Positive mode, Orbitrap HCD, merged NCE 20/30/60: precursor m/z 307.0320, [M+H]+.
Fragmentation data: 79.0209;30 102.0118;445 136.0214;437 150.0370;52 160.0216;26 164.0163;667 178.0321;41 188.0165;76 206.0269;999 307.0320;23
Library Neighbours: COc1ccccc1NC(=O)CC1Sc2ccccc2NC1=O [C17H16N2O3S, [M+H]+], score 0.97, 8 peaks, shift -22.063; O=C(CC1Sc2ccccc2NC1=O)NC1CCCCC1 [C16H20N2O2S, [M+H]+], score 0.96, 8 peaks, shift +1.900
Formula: C12H10N4O2S2
Precursor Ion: C12H11N4O2S2+
Groups: amide, lactam, thioether, benzene ring
Name: 2-(3-oxo-3,4-dihydro-2H-1,4-benzothiazin-2-yl)-N-(1,3,4-thiadiazol-2-yl)acetamide
Smiles: O=C(CC1Sc2ccccc2NC1=O)Nc1nncs1
